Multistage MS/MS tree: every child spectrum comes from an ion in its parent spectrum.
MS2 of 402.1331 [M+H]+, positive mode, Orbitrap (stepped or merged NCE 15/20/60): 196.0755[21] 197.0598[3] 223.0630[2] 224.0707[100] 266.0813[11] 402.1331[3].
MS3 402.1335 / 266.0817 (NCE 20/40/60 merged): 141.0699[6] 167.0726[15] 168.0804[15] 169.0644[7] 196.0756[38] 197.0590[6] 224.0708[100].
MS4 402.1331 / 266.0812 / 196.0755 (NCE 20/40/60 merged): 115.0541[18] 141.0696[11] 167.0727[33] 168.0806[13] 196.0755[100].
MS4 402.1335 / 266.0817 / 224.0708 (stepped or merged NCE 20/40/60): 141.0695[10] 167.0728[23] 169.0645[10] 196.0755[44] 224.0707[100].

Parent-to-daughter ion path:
C24H20NO5+, minus C8H8O2 gives C16H12NO3+, minus C3H2O2 gives C13H10NO+
C24H20NO5+, minus C8H8O2 gives C16H12NO3+, minus C2H2O gives C14H10NO2+
Formula: C24H19NO5
Class: Benzenoids / Phenol esters
Smiles: CC(=O)Oc1ccc(C2(c3ccc(OC(C)=O)cc3)C(=O)Nc3ccccc32)cc1
Name: Oxyphenisatin acetate
